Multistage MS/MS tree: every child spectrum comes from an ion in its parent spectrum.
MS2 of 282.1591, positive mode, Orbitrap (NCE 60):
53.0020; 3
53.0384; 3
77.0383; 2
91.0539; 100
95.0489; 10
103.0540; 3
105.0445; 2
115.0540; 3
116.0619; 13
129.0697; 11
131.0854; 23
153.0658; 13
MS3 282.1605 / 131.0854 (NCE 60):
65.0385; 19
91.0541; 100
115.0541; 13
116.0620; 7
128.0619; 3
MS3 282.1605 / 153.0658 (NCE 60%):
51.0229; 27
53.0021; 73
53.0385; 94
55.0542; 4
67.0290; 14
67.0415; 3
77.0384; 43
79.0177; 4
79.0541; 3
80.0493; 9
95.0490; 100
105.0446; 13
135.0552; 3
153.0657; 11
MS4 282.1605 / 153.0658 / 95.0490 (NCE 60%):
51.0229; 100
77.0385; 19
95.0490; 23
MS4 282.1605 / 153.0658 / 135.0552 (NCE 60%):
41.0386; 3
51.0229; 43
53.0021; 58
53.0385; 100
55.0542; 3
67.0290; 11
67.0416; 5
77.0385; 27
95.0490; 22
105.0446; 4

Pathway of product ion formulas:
C17H20N3O+, minus C7H9N3O gives C10H11+
How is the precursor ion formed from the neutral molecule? [M+H]+. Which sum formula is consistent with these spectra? C17H19N3O. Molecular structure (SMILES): O=C(NC(c1ccccc1)C1CC1)c1cc(C2CC2)[nH]n1.
